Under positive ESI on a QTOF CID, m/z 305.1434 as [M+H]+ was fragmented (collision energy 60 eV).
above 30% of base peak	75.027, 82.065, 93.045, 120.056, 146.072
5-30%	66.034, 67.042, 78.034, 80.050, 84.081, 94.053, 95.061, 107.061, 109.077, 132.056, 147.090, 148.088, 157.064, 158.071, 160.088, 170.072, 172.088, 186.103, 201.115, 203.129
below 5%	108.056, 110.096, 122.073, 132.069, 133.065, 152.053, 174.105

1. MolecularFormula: C15H20N4OS
2. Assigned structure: CSC(C)C(=O)N1CCC(c2nnc3ccccn23)CC1
3. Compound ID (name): 2-(methylsulfanyl)-1-(4-{[1,2,4]triazolo[4,3-a]pyridin-3-yl}piperidin-1-yl)propan-1-one
